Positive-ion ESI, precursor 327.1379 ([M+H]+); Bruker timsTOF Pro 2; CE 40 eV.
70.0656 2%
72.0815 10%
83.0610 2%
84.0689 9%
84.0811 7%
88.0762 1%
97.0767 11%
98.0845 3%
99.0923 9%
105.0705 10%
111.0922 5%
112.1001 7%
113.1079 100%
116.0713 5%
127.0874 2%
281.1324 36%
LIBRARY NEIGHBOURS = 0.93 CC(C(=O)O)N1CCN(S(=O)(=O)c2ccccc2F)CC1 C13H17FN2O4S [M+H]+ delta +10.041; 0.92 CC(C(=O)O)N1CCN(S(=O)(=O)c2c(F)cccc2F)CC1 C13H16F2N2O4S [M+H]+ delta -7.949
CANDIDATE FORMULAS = C14H20FN4O2P (-0.5 ppm), C15H22N2O4S (+1.8 ppm), C16H15FN6O (+4.6 ppm), C13H25ClFN2O2P (-6.1 ppm); 53 CHNOPSFCl formulas within 10 ppm
FORMULA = C15H22N2O4S
GROUPS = carboxylic acid; tertiary amine; sulfonamide; benzene ring; piperazine
SMILES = c1(S(=O)(=O)N2CCN(C(C)C(=O)O)CC2)cc(C)ccc1C
